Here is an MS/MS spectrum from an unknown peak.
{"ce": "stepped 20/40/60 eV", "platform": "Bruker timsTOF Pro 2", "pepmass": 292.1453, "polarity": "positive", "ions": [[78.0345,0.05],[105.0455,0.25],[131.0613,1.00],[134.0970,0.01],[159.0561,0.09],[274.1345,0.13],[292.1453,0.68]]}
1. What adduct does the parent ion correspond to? [M+H]+
2. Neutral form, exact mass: 291.1372
3. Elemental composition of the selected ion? C18H18N3O+
4. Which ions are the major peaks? 274.1345 C18H16N3+, 159.0561 C9H7N2O+, 131.0613 C8H7N2+
5. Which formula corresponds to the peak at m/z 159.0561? C9H7N2O+
6. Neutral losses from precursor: H2O (water) to 274.1345
7. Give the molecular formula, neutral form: C18H17N3O
8. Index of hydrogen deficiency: 12
9. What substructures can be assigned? amide, benzene ring, pyridine, imidazole
10. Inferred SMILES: O=C(Cc1cn2ccccc2n1)Nc1ccc2c(c1)CCC2
